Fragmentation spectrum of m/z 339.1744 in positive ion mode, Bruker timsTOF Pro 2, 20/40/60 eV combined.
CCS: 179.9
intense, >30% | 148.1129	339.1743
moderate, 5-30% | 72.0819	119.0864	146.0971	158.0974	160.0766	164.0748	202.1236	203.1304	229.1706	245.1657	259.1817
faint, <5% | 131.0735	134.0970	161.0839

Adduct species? [M+H]+. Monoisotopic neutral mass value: 338.1664. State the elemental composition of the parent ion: C17H27N2O3S+. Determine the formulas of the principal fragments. 245.1657 C15H21N2O+; 229.1706 C15H21N2+; 202.1236 C13H16NO+; 164.0748 C6H14NO2S+; 148.1129 C10H14N+; 146.0971 C10H12N+; 119.0864 C9H11+; 72.0819 C4H10N+. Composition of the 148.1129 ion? C10H14N+. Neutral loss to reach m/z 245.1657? C2H6O2S. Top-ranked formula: C17H26N2O3S. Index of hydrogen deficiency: 6. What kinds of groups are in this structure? lactam, tertiary amine, benzene ring. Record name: 3-[(2-methanesulfonylethyl)(methyl)amino]-1-(2,4,6-trimethylphenyl)pyrrolidin-2-one. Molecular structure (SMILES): Cc1cc(C)c(N2CCC(N(C)CCS(C)(=O)=O)C2=O)c(C)c1.
